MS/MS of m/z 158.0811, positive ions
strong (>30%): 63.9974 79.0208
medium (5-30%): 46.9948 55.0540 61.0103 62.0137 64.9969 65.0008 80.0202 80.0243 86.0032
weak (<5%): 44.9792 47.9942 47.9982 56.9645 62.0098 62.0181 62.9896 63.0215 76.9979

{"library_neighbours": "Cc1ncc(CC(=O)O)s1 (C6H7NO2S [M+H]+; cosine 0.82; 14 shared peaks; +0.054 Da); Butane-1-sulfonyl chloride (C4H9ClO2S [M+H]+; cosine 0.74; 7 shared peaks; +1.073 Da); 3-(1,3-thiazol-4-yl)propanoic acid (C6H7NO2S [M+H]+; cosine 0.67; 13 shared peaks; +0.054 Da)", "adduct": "[M+H]+", "formula": "C7H11NO3", "precursor_ion": "C7H12NO3+", "instrument": "Orbitrap ID-X", "collision_energy": "60% (normalized)"}
